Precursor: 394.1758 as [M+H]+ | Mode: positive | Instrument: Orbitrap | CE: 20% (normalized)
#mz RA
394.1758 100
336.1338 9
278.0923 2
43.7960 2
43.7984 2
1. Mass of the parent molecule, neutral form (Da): 393.1689
2. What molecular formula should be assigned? C22H23N3O4
3. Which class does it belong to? Diazanaphthalenes / Benzodiazines
4. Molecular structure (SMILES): C#Cc1cccc(Nc2ncnc3cc(OCCOC)c(OCCOC)cc23)c1
5. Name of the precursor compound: Erlotinib
